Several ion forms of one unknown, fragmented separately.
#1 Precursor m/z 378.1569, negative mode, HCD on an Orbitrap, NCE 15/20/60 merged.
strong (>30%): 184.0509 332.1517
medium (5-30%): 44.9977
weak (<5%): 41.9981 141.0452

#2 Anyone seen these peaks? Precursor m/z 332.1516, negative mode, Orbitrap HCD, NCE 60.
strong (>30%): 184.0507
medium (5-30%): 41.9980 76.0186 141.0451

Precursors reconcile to 333.1587 from 378.1569 as [M+HCOO]-, 333.1589 from 332.1516 as [M-H]-.
1. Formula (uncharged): C19H19N5O
2. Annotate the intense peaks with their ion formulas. from the [M+HCOO]- precursor, 332.1517 C19H18N5O-; 184.0509 C10H6N3O-; 141.0452 C9H5N2-
3. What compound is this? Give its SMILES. O=C(Nc1cccc(-c2ccn[nH]2)c1)c1ccc(N2CCCC2)nc1
